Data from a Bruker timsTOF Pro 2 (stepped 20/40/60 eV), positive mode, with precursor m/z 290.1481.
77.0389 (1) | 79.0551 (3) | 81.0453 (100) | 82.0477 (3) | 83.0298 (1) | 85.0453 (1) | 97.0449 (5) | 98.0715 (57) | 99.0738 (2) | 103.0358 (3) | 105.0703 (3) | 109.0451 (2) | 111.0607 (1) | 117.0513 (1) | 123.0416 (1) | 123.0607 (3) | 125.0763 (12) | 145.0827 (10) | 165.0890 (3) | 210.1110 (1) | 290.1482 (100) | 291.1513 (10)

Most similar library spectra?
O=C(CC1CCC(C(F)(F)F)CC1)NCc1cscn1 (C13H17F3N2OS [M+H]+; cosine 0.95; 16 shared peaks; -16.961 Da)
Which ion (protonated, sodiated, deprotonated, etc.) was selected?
[M+H]+
Which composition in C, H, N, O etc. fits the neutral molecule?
C13H18F3N3O
Top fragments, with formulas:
125.0763 C8H10F+; 98.0715 C4H8N3+; 81.0453 C4H5N2+
Predicted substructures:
amide, imidazole, trifluoromethyl
Putative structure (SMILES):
O=C(CC1CCC(C(F)(F)F)CC1)NCc1ncc[nH]1
